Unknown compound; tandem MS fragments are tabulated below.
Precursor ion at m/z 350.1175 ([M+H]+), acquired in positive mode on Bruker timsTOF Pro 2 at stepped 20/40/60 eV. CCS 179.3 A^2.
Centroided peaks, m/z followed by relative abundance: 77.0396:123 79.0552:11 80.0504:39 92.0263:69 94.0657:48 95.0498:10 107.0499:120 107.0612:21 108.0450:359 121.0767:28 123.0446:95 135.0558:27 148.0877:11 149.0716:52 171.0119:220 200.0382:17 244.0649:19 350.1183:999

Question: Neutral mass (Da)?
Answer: 349.1096
Question: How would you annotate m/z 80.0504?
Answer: C5H6N+
Question: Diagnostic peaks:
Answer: 77.0396 = phenyl
Question: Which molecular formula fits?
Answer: C16H19N3O4S
Question: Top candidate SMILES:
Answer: COc1ccc(S(=O)(=O)N2CC(NC(=O)c3cccn3C)C2)cc1
Question: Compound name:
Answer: N-[1-(4-methoxybenzenesulfonyl)azetidin-3-yl]-1-methyl-1H-pyrrole-2-carboxamide
